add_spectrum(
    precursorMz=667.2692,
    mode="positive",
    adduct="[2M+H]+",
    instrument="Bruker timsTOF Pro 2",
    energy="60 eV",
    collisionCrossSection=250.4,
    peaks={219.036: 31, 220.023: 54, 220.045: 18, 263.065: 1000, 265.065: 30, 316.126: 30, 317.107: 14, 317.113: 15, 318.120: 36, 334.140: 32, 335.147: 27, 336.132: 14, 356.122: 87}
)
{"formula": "C17H20FN3OS", "groups": "amide, secondary amine, benzene ring, piperazine, thiazole, aryl fluoride", "smiles": "CC1(C)CN(C(=O)c2csc(Cc3cccc(F)c3)n2)CCN1"}
